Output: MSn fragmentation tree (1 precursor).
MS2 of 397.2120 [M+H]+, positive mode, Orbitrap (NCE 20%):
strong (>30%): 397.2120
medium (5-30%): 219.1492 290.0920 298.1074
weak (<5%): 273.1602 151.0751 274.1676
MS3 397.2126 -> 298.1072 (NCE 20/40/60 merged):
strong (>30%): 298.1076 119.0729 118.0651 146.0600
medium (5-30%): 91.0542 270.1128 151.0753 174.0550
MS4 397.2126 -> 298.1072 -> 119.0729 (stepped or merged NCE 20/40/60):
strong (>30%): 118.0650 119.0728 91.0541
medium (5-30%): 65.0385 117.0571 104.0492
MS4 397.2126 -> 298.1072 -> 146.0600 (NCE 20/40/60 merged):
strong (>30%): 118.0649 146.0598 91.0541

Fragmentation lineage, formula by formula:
C23H29N2O4+ -(C6H13N)-> C17H16NO4+ -(C9H7O4)-> C8H9N+
C23H29N2O4+ -(C6H13N)-> C17H16NO4+ -(C8H8O3)-> C9H8NO+
- Molecular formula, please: C23H28N2O4
- What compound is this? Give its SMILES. COc1ccccc1OC(C)C(=O)Nc1cccc(C(=O)N2CCC(C)CC2)c1
